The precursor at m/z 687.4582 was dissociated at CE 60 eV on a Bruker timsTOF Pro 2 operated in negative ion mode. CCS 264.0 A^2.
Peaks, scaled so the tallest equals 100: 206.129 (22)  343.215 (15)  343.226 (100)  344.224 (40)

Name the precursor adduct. [2M-H]-. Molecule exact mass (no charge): 344.2325. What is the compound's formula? C18H28N6O. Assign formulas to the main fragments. 343.226 C18H27N6O-, 206.129 C11H16N3O-. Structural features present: amide, pyrazole. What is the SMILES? CC(C)Cn1ncc(C(=O)NCc2n[nH]c(C(C)(C)C)n2)c1C1CC1. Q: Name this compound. N-[(5-tert-butyl-1H-1,2,4-triazol-3-yl)methyl]-5-cyclopropyl-1-(2-methylpropyl)-1H-pyrazole-4-carboxamide.
